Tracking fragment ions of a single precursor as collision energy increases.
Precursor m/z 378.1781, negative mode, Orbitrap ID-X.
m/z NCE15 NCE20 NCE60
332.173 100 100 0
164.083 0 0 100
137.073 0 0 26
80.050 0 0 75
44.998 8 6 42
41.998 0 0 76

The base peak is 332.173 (C16H22N5O3-) when the collision energy is low and 164.083 (C8H10N3O-) when it is high.
- What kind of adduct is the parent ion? [M+HCOO]-
- Top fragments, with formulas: 332.173 C16H22N5O3-; 164.083 C8H10N3O-; 137.073 C7H9N2O-; 80.050 C5H6N-; 41.998 CNO-
- Suggest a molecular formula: C16H23N5O3
- Structure, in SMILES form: CC1=NNC(=O)C1CCNC(=O)c1nn(C)c2c1CC(C)OC2C
